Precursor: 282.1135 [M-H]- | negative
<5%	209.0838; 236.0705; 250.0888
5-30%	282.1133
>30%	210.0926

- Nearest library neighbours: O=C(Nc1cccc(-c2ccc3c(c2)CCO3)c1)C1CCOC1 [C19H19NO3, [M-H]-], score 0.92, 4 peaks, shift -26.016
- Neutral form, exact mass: 283.1208
- Write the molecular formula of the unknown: C17H17NO3
- Which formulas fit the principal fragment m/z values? 236.0705 C15H10NO2-; 210.0926 C14H12NO-; 209.0838 C14H11NO-
- From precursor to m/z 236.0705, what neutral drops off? C2H6O
- What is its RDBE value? 10
- Structure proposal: COCC(=O)Nc1cccc(-c2ccc3c(c2)CCO3)c1
- Which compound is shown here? N-[3-(2,3-dihydro-1-benzofuran-5-yl)phenyl]-2-methoxyacetamide
- MS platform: Bruker timsTOF Pro 2
- Energy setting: 40 eV
- Collision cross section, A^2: 176.3
